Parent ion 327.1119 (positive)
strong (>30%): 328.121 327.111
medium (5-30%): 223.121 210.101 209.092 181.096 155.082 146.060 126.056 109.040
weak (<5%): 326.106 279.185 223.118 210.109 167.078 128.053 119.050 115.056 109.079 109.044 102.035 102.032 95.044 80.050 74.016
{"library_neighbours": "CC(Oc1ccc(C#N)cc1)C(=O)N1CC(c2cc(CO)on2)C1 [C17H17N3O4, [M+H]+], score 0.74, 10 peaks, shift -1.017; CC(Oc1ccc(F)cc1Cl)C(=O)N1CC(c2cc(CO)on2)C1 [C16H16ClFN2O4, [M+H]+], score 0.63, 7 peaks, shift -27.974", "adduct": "[M+Na]+", "neutral_mass": "304.1223", "formula": "C16H17FN2O3", "fragments": "210.101 C10H14N2O3+, 209.092 C10H13N2O3+, 146.060 C9H8NO+, 109.040 C5H5N2O+", "smiles": "CC(CNC(=O)c1ccn(C)c(=O)c1)Oc1ccccc1F", "instrument": "Bruker timsTOF Pro 2", "collision_energy": "stepped 20/40/60 eV", "ccs": "180.9"}
